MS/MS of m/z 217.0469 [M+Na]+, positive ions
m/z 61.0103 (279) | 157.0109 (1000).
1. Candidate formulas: C8H12F2OS (-0.1 ppm), C10H10O4 (-1.2 ppm), C5H11ClN4O2 (+3.2 ppm)
2. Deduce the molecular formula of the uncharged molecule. C10H10O4
3. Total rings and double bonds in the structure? 6
4. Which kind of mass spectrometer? Orbitrap ID-X
5. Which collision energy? NCE 30
